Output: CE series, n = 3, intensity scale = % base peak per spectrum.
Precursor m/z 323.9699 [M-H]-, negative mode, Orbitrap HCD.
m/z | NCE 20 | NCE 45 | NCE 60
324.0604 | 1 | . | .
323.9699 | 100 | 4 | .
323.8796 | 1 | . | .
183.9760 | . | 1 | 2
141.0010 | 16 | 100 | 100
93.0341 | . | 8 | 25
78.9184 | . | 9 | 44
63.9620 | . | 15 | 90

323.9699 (C13H11BrNO2S-) rules the low-energy spectrum, and 141.0010 (C6H5O2S-) rules the high-energy one.
FRAGMENTS	141.0010 C6H5O2S-; 78.9184 Br-; 63.9620 O2S-
FORMULA	C13H12BrNO2S
SMILES	Cc1cc(Br)ccc1NS(=O)(=O)c1ccccc1
